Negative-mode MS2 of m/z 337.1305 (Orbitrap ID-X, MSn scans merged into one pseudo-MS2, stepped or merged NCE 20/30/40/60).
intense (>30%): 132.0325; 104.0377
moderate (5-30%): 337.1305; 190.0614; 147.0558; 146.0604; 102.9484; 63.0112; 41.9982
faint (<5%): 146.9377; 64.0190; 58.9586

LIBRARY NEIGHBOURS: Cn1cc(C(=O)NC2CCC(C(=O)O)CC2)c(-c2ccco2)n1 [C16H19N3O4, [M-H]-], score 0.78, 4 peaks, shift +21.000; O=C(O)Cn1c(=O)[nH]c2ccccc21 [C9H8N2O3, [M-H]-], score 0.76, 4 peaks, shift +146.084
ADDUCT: [M-H]-
NEUTRAL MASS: 338.1379
CANDIDATE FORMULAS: C10H19F5N4O3 (+0.1 ppm), C18H18N4O3 (-0.3 ppm), C12H23ClF4N2O2 (-1.9 ppm), C15H19FN4O4 (-3.7 ppm); 27 CHNOPSFCl formulas within 5 ppm
FORMULA: C18H18N4O3
SMILES: COc1ccn2ncc(C(=O)NC(Cc3ccccc3)C(N)=O)c2c1
